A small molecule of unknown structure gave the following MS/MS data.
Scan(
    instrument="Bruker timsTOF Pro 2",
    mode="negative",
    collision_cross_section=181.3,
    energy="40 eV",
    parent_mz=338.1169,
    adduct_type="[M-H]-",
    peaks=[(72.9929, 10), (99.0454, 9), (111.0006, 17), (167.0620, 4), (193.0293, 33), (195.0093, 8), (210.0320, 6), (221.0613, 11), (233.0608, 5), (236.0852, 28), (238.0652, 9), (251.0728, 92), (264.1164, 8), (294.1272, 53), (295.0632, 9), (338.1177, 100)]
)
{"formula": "C17H22ClNO4", "smiles": "CC(C)C(NC(=O)C1CC(C)C(C(=O)O)O1)c1ccc(Cl)cc1", "name": "rac-(2R,3R,5R)-5-{[1-(4-chlorophenyl)-2-methylpropyl]carbamoyl}-3-methyloxolane-2-carboxylic acid"}
